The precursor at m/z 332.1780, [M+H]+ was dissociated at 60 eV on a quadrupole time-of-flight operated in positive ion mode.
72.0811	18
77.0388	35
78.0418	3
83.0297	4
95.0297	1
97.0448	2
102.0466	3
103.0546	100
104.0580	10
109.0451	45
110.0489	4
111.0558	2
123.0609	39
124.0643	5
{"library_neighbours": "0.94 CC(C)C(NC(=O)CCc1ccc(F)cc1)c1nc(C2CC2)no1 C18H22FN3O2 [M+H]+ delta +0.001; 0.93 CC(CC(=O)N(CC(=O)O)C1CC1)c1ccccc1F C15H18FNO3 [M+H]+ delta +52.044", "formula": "C18H22FN3O2", "precursor_ion": "C18H23FN3O2+", "fragments": "123.0609 C8H8F+; 109.0451 C7H6F+; 103.0546 C8H7+; 77.0388 C6H5+; 72.0811 C4H10N+", "smiles": "CC(C)C(NC(=O)CCc1ccccc1F)c1nc(C2CC2)no1", "name": "N-[1-(3-cyclopropyl-1,2,4-oxadiazol-5-yl)-2-methylpropyl]-3-(2-fluorophenyl)propanamide"}
